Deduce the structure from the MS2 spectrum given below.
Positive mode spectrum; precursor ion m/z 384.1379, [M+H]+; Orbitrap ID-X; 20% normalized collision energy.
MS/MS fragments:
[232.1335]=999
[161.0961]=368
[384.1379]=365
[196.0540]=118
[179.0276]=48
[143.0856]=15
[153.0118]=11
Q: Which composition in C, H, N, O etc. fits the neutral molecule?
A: C20H21N3O3S
Q: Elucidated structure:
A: O=C(NCCn1cnc2ccsc2c1=O)C1(c2ccccc2)CCOCC1
